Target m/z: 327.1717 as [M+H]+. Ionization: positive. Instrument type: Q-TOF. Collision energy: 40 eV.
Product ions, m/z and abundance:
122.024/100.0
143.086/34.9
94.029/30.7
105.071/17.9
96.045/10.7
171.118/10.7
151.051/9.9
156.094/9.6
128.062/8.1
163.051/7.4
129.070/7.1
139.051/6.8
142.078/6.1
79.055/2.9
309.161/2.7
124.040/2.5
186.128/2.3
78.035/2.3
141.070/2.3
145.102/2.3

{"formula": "C19H22N2O3", "smiles": "Cc1cccc(CC2(O)CCN(C(=O)c3cc[nH]c(=O)c3)CC2)c1"}
